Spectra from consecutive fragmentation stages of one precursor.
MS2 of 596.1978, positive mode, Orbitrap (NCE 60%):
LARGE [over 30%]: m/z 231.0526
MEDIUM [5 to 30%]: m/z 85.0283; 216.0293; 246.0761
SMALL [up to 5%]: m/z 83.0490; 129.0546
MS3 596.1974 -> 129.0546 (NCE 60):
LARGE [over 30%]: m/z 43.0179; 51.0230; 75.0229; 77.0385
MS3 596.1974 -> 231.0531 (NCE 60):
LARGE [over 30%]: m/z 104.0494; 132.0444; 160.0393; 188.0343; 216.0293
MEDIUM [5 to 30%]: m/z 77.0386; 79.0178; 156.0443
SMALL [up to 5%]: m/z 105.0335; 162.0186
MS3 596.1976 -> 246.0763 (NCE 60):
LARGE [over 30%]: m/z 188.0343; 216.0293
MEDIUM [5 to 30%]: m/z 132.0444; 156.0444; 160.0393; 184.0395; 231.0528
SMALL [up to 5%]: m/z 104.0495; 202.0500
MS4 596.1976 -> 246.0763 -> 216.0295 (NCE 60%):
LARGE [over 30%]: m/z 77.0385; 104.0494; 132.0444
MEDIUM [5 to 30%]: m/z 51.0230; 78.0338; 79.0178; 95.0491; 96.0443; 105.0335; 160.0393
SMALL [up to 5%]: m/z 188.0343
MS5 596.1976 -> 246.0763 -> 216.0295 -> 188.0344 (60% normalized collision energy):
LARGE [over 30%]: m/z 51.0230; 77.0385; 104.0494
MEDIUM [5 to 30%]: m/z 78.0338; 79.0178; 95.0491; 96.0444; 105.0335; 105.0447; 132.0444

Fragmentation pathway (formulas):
C27H34NO14+ -(C21H25NO11)-> C6H9O3+
C27H34NO14+ -(C15H25O10)-> C12H9NO4+
C27H34NO14+ -(C14H22O10)-> C13H12NO4+ -(C2H6)-> C11H6NO4+ -(CO)-> C10H6NO3+
Adduct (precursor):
[M+H]+
Which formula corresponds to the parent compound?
C27H33NO14
So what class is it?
Organic oxygen compounds > Organooxygen compounds > Carbohydrates and carbohydrate conjugates
Suggested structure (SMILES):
COc1c2ccoc2nc2c(OC)c(OC3OC(C)C(O)C(OC4OC(CO)C(O)C(O)C4O)C3OC(C)=O)ccc12
Proposed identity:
Haplosidine
